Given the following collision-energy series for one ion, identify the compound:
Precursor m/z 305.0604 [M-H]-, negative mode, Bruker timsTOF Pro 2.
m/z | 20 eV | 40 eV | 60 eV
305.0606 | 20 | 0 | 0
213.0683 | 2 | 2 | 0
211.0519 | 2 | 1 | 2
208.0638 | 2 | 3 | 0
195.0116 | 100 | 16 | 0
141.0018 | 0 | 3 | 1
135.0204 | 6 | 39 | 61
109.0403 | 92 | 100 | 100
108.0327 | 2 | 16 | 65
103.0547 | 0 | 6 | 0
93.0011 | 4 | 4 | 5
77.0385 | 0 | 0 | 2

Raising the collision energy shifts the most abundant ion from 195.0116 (C9H7O3S-) to 109.0403 (C5H5N2O-).
Peak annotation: 195.0116 C9H7O3S-; 135.0204 C6H3N2O2-; 109.0403 C5H5N2O-; 108.0327 C5H4N2O-. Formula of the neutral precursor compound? C14H14N2O4S. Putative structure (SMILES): CCS(=O)(=O)c1ccccc1C(=O)Nc1cnccc1O.
